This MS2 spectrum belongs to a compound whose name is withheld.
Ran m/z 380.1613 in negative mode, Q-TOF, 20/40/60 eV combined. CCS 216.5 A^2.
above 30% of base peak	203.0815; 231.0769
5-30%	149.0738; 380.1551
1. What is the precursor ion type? [M-H]-
2. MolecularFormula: C21H23N3O4
3. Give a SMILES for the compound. CCOc1ccc(N2CC(C(=O)Nc3cnc4c(c3)COCC4)CC2=O)cc1
